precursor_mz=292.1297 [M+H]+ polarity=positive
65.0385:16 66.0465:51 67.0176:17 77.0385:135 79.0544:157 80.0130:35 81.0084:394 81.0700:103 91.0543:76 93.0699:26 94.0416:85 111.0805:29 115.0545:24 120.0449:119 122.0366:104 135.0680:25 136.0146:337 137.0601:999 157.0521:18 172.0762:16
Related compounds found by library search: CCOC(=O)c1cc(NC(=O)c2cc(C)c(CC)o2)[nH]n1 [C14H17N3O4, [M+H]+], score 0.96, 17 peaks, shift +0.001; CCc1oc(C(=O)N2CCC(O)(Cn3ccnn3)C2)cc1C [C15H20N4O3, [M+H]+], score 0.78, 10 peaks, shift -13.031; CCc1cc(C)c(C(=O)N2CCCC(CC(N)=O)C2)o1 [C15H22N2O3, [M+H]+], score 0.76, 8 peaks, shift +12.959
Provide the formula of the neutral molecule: C14H17N3O4
Exercise: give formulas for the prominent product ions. 137.0601 C8H9O2+, 136.0146 C5H2N3O2+, 81.0084 C3HN2O+, 79.0544 C6H7+, 77.0385 C6H5+
Candidate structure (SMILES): O=C(Nc1cc(C(=O)OCC)n[nH]1)c1oc(CC)cc1C
Which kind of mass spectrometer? Bruker timsTOF Pro 2
Which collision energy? 60 eV
Collision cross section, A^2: 171.4
